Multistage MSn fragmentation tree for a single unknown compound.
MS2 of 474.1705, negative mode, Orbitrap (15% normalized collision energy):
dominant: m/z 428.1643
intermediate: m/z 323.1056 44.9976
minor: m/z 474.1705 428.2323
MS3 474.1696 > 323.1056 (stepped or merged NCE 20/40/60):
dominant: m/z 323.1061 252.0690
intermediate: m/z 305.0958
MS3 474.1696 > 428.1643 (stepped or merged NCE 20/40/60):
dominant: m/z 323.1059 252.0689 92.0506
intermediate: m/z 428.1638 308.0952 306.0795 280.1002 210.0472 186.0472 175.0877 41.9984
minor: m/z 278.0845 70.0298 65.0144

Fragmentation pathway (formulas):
C24H21FN7O3- -(CH2O2)-> C23H19FN7O-
Which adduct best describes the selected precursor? [M+HCOO]-. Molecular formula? C23H20FN7O. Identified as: 3-[9-(4-FLUOROPHENYL)PYRAZOLO[1,5-A][1,2,4]TRIAZOLO[3,4-C]PYRAZIN-3-YL]-N-[2-(3-PYRIDINYL)ETHYL]PROPANAMIDE. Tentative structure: O=C(CCc1nnc2c3cc(-c4ccc(F)cc4)nn3ccn12)NCCc1cccnc1.
